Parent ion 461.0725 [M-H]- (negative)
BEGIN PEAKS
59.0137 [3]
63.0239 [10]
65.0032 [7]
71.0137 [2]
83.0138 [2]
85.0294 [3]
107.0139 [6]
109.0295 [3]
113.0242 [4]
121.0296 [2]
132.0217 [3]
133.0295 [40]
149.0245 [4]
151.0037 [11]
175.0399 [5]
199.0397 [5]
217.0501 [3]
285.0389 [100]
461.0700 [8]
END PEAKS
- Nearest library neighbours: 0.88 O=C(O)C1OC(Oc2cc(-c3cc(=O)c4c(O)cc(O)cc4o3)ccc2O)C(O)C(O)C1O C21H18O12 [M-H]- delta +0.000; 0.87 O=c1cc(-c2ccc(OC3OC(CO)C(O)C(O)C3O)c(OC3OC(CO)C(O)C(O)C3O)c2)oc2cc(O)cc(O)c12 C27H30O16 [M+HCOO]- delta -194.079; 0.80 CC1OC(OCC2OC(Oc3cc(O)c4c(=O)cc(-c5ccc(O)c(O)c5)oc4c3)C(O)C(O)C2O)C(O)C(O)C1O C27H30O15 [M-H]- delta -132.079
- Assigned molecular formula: C21H18O12
- Assign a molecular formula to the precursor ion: C21H17O12-
- Neutral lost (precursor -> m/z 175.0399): C11H10O9
- Diagnostic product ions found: 151.0037 = flavonoid A-ring RDA ion (1,3A-); 113.0242 = hexuronic-acid or hexose ring fragment; 59.0137 = acetate or sugar cross-ring ion
- Class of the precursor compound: Flavonoids / Flavonoid glycosides
- NP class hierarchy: Shikimates and Phenylpropanoids / Flavonoids / Flavones
- Translate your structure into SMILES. O=C(O)C1OC(Oc2cc(O)c3c(=O)cc(-c4ccc(O)c(O)c4)oc3c2)C(O)C(O)C1O
- What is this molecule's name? Luteolin-7-glucuronide
- Instrument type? Orbitrap ID-X, MSn scans merged into one pseudo-MS2
- Collision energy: NCE 20/30/40/60 merged
